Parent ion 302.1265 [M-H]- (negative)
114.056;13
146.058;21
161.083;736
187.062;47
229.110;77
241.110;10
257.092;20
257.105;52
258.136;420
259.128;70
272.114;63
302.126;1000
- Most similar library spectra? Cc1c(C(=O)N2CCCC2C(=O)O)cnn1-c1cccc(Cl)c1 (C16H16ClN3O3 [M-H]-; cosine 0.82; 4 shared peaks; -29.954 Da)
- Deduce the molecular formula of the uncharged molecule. C14H17N5O3
- Elucidated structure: Cc1nn(C)c2ncc(NC(=O)NC3(C)CCOC3=O)cc12
- Instrument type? Bruker timsTOF Pro 2
- Collision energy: 20 eV
- Collision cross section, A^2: 180.7
